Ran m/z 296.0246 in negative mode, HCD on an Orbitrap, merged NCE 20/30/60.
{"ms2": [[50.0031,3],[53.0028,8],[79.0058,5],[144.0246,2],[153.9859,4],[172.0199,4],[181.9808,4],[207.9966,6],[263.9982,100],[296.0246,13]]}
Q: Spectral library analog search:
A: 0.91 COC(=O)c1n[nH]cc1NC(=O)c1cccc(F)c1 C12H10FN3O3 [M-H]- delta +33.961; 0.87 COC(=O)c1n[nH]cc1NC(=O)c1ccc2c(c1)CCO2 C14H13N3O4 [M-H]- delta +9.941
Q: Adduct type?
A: [M-H]-
Q: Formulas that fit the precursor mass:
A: C12H9ClFN3O3 (+0.8 ppm), C8H7F4N5OS (+3.8 ppm), C12H11NO6S (+3.9 ppm), C9H16Cl2F3NS (-4.7 ppm); 29 CHNOPSFCl formulas within 5 ppm
Q: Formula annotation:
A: C12H9ClFN3O3
Q: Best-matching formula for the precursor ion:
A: C12H8ClFN3O3-
Q: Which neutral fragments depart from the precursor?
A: CH4O (methanol) to 263.9982
Q: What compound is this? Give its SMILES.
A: COC(=O)c1[nH]ncc1NC(=O)c1ccc(F)c(Cl)c1
Q: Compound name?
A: methyl 4-(3-chloro-4-fluorobenzamido)-1H-pyrazole-3-carboxylate
